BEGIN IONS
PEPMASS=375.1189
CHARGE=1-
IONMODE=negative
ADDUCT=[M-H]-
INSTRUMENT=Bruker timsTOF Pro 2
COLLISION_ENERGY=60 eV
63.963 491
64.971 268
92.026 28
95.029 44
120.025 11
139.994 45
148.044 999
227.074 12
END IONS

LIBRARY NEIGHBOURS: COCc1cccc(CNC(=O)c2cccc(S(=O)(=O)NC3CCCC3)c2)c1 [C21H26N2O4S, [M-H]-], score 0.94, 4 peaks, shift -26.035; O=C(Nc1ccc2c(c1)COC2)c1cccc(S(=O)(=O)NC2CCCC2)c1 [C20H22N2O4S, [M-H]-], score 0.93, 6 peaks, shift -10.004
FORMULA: C19H21FN2O3S
FRAGMENTS: 148.044 C5H10NO2S-; 64.971 HO2S-; 63.963 O2S-
SMILES: O=C(NCc1ccc(F)cc1)c1cccc(S(=O)(=O)N2CCCCC2)c1
